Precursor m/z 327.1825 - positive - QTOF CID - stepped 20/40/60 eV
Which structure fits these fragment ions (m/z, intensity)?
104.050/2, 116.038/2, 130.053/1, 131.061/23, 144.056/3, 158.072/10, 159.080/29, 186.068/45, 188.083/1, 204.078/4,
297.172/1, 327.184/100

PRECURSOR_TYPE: [M+H]+. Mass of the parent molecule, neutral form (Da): 326.1743. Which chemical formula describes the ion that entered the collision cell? C18H23N4O2+. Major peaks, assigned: 186.068 C10H8N3O+; 158.072 C9H8N3+; 131.061 C8H7N2+. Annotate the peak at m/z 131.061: C8H7N2+. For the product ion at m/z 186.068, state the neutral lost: C8H15NO. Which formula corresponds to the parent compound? C18H22N4O2. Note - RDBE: 10. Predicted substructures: amide, aniline nitrogen, benzene ring, pyrrolidine, pyrimidine. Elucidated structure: CNc1ncnc2cc(C(=O)N3CCCC3C3CCCO3)ccc12.
